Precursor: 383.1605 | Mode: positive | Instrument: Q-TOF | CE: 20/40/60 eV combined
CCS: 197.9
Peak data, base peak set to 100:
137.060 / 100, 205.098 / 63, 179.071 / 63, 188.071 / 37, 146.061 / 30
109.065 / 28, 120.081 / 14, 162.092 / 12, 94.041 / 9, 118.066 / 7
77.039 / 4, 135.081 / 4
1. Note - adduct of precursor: [M+H]+
2. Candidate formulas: C21H22N2O5 (+0.9 ppm), C16H26Cl2F2N4 (+7.8 ppm), C23H24FO2P (+9.0 ppm); 110 CHNOPSFCl formulas within 10 ppm
3. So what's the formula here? C21H22N2O5
4. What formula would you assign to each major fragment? 205.098 C11H13N2O2+; 188.071 C11H10NO2+; 179.071 C10H11O3+; 162.092 C10H12NO+; 146.061 C9H8NO+; 137.060 C8H9O2+; 120.081 C8H10N+; 109.065 C7H9O+
5. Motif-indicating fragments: 77.039 = phenyl
6. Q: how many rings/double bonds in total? 12
7. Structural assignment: COc1ccc(C(CC(=O)O)NC(=O)c2ccc3c(c2)CCN3C(C)=O)cc1
